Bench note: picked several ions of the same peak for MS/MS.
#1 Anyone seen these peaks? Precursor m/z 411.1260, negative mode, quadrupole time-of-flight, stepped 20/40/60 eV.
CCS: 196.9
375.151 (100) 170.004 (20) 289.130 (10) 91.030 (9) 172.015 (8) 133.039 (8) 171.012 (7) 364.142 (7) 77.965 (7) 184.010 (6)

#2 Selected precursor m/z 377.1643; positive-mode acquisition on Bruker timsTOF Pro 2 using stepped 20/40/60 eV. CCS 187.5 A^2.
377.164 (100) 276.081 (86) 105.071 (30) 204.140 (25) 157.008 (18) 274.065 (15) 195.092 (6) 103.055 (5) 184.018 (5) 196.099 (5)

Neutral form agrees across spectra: 376.1566 from 411.1260 as [M+Cl]-, 376.1570 from 377.1643 as [M+H]+.
Question: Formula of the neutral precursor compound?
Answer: C18H24N4O3S
Question: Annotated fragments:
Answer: from the [M+H]+ precursor, 276.081 C13H14N3O2S+; 274.065 C13H12N3O2S+; 204.140 C13H18NO+; 157.008 C5H5N2O2S+; 105.071 C8H9+
Question: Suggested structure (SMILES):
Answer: NS(=O)(=O)c1ccc(NCc2ccccc2CN2CCC(O)CC2)nc1
